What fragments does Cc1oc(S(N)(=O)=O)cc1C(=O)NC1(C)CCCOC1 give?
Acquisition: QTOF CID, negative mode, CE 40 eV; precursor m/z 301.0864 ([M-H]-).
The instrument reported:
picco 61.971 int. 49
picco 63.963 int. 37
picco 77.966 int. 224
picco 79.982 int. 999
picco 81.034 int. 91
picco 96.046 int. 26
picco 123.032 int. 69
picco 124.040 int. 29
picco 160.007 int. 40
picco 220.099 int. 34
picco 222.114 int. 56
CCS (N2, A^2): 180.6
